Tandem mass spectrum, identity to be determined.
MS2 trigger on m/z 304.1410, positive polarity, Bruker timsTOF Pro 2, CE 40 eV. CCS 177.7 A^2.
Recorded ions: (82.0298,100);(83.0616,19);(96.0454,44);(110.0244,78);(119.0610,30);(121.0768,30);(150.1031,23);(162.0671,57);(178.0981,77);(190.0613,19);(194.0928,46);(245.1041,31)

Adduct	[M+H]+
Formula	C14H17N5O3
Smiles	Cc1cc(C(=O)NC2CC(=O)N(C)C2c2ccnn2C)on1
